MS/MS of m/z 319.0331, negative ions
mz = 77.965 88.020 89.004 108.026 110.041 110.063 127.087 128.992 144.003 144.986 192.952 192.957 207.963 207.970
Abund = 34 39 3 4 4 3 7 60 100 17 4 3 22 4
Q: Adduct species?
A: [M-H]-
Q: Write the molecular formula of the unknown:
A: C12H14ClFN2O3S
Q: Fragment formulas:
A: 128.992 C6H3ClF-; 127.087 C6H11N2O-; 77.965 NO2S-
Q: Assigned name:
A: 2-{1-[(3-chloro-5-fluorobenzenesulfonamido)methyl]cyclopropyl}acetamide
Q: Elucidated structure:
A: NC(=O)CC1(CNS(=O)(=O)c2cc(F)cc(Cl)c2)CC1
Q: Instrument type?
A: Bruker timsTOF Pro 2
Q: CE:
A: 60 eV
Q: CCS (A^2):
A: 167.9
